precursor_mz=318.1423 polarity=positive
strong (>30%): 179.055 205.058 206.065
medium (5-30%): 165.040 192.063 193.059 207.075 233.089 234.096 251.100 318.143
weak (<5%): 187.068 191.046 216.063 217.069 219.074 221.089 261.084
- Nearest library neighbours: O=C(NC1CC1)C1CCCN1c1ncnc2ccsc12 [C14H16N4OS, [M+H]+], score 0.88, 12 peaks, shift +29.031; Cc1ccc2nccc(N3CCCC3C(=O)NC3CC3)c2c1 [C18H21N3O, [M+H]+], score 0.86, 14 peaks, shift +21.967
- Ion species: [M+H]+
- Which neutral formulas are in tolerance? C17H17F2N3O (+3.3 ppm), C10H25FN3O3PS (+3.8 ppm), C11H19F4N3O3 (-3.9 ppm); 37 CHNOPSFCl formulas within 10 ppm
- Formula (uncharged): C17H17F2N3O
- State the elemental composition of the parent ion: C17H18F2N3O+
- Output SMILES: c12nccc(N3CCCC3C(=O)NC3CC3)c1cc(F)cc2F
- Instrument: Bruker timsTOF Pro 2
- Which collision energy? 40 eV
- CCS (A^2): 168.9
